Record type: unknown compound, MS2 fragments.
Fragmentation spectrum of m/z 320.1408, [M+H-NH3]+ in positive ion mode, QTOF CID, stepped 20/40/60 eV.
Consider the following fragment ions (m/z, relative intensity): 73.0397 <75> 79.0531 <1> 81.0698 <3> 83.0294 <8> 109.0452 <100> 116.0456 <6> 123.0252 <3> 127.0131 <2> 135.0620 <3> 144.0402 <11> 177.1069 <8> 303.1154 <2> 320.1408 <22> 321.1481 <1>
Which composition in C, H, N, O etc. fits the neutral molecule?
C16H21FN4O3
Structure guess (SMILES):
NC(=O)C(NC(=O)NCC1(c2ccc(F)cc2)CCCC1)C(N)=O
